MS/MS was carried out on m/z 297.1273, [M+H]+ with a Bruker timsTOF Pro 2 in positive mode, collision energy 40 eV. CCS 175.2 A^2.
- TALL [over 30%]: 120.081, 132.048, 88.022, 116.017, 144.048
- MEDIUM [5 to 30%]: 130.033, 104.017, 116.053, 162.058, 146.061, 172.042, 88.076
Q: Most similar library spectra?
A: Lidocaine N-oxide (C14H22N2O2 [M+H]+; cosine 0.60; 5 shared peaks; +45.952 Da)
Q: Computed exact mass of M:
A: 296.1195
Q: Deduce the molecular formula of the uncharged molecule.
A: C14H20N2O3S
Q: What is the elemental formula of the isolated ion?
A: C14H21N2O3S+
Q: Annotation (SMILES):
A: Cc1ccc(NC(=O)CSCC(=O)NCCCO)cc1
